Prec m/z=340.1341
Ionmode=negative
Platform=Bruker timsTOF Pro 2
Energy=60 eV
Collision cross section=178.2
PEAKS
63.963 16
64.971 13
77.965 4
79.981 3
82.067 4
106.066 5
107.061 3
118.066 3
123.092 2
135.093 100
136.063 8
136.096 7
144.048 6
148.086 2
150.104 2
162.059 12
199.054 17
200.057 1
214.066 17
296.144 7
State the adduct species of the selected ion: [M-H]-
Based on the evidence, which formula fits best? C15H23N3O4S
Write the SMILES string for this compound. Cn1nc2c(c1S(=O)(=O)N1CCCCC1CC(=O)O)CCCC2
